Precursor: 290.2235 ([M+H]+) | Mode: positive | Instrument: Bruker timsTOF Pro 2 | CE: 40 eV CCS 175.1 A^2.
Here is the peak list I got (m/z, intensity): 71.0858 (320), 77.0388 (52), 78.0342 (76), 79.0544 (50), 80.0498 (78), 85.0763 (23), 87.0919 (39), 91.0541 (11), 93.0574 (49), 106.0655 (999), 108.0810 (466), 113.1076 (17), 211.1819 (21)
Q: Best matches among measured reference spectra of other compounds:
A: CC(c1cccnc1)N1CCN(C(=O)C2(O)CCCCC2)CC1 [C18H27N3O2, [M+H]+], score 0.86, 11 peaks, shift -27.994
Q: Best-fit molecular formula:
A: C17H27N3O
Q: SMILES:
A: C1CN(C(C)c2cccnc2)CCN1C(=O)C(C)(C)CC
Q: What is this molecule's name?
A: 2,2-dimethyl-1-{4-[1-(pyridin-3-yl)ethyl]piperazin-1-yl}butan-1-one
